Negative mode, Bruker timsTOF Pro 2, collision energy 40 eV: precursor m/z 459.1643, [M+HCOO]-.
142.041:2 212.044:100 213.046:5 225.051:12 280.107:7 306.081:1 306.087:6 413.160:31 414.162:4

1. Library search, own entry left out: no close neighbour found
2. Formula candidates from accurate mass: C22H21F3N4O (-1.6 ppm), C13H24F2N6O7 (-3.3 ppm), C18H32ClFO5S (+4.3 ppm), C13H28Cl2F4N6 (-6.7 ppm), C15H26N8O2S2 (+9.9 ppm); 153 CHNOPSFCl formulas within 10 ppm
3. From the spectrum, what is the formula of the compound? C22H21F3N4O
4. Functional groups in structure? amide; benzene ring; piperidine; pyrimidine; trifluoromethyl
5. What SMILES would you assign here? c1ccccc1CNC(=O)C1CCN(c2nc(C(F)(F)F)nc3ccccc23)CC1
